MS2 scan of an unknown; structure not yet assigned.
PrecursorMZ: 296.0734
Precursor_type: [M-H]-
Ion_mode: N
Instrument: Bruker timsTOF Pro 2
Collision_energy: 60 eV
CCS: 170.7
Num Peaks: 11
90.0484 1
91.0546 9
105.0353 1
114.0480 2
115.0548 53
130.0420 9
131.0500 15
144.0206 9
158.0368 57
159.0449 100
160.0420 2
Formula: C17H12FNO3
Smiles: Cc1ccc2oc(C(=O)Nc3ccc(F)cc3)cc(=O)c2c1
